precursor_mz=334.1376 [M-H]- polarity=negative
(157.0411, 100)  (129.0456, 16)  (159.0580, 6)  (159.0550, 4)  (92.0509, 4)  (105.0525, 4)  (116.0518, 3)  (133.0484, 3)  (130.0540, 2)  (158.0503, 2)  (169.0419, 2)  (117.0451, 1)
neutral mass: 335.1445
formula: C17H19F2N3O2
smiles: O=C(Nc1ccc(-c2cnco2)cc1)C1CCN(CC(F)F)CC1
instrument: Bruker timsTOF Pro 2
collision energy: 60 eV
ccs: 184.6
